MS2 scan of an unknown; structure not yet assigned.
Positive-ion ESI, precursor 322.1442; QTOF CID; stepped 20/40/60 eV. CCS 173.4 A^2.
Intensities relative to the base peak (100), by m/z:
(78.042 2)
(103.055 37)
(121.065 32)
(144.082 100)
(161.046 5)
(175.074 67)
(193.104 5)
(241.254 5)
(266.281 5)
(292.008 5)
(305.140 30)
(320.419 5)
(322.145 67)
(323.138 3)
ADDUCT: [M+H]+
NEUTRAL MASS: 321.1365
FORMULA: C20H19NO3
SMILES: Cc1ccc(C)c(NC(=O)c2cc(=O)c3cc(C)cc(C)c3o2)c1
